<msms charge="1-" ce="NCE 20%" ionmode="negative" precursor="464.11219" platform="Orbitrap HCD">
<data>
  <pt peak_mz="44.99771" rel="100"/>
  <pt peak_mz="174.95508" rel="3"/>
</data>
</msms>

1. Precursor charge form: [M+HCOO]-
2. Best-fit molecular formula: C20H22FN3O2S2
3. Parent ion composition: C21H23FN3O4S2-
4. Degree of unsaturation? 11
5. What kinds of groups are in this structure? amide, alcohol, benzene ring, pyrrolidine, thiophene, thiazole, aryl fluoride
6. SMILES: CCN(CC)c1nc2sc(C(=O)N3CCC(O)(c4ccc(F)cc4)C3)cc2s1
